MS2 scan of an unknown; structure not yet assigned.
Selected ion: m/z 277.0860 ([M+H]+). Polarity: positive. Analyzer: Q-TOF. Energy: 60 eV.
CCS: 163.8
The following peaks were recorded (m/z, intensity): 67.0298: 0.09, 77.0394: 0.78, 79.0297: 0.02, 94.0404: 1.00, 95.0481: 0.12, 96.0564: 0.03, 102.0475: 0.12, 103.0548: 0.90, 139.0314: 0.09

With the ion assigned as [M+H]+, the free molecule has mass 277.0860 - 1.0073 = 276.0787.
Of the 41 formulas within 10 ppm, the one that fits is C13H13ClN4O (+3.4 ppm, RDBE 9).
Explaining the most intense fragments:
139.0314 C8H8Cl+, loss of C5H6N4O
103.0548 C8H7+, loss of C5H7ClN4O
102.0475 C8H6+, loss of C5H8ClN4O
94.0404 C4H4N3+, loss of C9H10ClNO
77.0394 C6H5+, loss of C7H9ClN4O; phenyl
Substructure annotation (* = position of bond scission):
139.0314 *CCc1ccc(Cl)cc1
103.0548 *CCc1ccc(*)cc1
102.0475 *CCc1ccc(*)cc1
94.0404 *c1nccnc1N
We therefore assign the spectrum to Nc1nccnc1C(=O)NCCc1ccc(Cl)cc1, a compound of formula C13H13ClN4O.
